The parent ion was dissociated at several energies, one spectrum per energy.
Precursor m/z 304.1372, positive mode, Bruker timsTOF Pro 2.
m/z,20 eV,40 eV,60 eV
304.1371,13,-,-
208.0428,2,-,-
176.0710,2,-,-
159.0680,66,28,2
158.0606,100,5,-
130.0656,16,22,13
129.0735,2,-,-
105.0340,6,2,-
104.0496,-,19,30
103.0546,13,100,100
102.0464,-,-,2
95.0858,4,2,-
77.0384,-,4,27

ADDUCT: [M+H]+
FORMULA: C17H21NO2S
SMILES: O=S(Cc1coc(-c2ccccc2)n1)CC1CCCCC1
